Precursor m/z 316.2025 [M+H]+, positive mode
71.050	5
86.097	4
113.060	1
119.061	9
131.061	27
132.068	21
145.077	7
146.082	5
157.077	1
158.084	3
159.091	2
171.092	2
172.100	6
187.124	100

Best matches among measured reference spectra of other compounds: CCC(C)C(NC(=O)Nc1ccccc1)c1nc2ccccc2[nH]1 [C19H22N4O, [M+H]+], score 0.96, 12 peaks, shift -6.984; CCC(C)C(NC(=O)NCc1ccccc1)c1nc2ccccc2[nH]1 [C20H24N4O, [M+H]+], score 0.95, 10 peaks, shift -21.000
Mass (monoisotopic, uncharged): 315.1947
Which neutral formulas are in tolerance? C13H28F3N3S (-1.2 ppm), C18H25N3O2 (+1.7 ppm), C11H22FN9O (+6.6 ppm); 18 CHNOPSFCl formulas within 10 ppm
Which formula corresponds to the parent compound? C18H25N3O2
Calculated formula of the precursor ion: C18H26N3O2+
Formula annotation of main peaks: 187.124 C12H15N2+; 132.068 C8H8N2+; 131.061 C8H7N2+
How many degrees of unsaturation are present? 8
Suggested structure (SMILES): CCC(C)C(NC(=O)CC1CCCO1)c1nc2ccccc2[nH]1
Which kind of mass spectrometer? Bruker timsTOF Pro 2
Which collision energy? 40 eV
Collision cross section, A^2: 178.2
